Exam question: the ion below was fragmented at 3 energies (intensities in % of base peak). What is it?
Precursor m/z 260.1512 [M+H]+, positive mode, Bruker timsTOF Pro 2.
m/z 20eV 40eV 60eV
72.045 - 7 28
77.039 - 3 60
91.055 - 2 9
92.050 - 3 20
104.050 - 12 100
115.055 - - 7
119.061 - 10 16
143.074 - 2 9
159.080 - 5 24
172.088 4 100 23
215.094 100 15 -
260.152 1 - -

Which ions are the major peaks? 215.094 C11H11N4O+, 172.088 C10H10N3+, 77.039 C6H5+, 72.045 C3H6NO+. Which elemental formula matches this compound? C13H17N5O. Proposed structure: CN(C)C(=O)NCCc1nc(-c2ccccc2)n[nH]1. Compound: 3,3-dimethyl-1-[2-(3-phenyl-1H-1,2,4-triazol-5-yl)ethyl]urea.
